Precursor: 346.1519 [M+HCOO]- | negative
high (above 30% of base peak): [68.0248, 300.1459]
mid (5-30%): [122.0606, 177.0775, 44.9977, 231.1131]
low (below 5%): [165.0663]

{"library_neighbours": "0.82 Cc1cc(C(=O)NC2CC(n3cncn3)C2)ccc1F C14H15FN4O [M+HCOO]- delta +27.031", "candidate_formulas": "C11H24FNO7 (+0.1 ppm), C15H19N5O2 (-0.6 ppm), C14H23NO6 (+3.9 ppm), C12H25F2NO3S (+4.6 ppm); 12 CHNOPSFCl formulas within 5 ppm", "formula": "C15H19N5O2", "fragments": "300.1459 C15H18N5O2-; 122.0606 C7H8NO-; 68.0248 C2H2N3-", "groups": "methoxy; urea; benzene ring; pyrrolidine", "smiles": "COc1cccc(NC(=O)N2CCCC2Cn2cncn2)c1", "instrument": "Orbitrap ID-X", "collision_energy": "NCE 20"}
